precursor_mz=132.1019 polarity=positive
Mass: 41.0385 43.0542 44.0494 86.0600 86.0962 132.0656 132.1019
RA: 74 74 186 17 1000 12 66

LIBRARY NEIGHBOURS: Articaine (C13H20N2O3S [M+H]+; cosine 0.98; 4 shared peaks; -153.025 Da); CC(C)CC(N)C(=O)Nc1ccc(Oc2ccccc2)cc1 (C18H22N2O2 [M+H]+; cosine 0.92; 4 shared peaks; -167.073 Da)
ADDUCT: [M+H]+
NEUTRAL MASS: 131.0946
FORMULA: C6H13NO2
FRAGMENTS: 86.0962 C5H12N+; 44.0494 C2H6N+; 43.0542 C3H7+; 41.0385 C3H5+
CLASS: Carboxylic acids and derivatives / Amino acids, peptides, and analogues
GROUPS: carboxylic acid; primary amine
SMILES: CC(C)CC(N)C(=O)O
REPORTED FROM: Caenorhabditis elegans, Homo sapiens, Saccharomyces cerevisiae and 16 more
INSTRUMENT: Orbitrap ID-X
COLLISION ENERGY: NCE 15/20/60 merged
